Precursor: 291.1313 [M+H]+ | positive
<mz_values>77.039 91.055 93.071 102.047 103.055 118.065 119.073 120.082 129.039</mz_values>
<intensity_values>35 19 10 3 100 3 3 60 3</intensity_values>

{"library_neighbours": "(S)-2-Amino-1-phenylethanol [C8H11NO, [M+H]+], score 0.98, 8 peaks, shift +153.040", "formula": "C16H16F2N2O", "fragments": "103.055 C8H7+, 102.047 C8H6+, 91.055 C7H7+", "groups": "amide, primary amine, benzene ring, aryl fluoride", "smiles": "CN(C(=O)C(N)Cc1ccccc1)c1ccc(F)c(F)c1", "instrument": "Bruker timsTOF Pro 2", "collision_energy": "60 eV", "ccs": "167.8"}
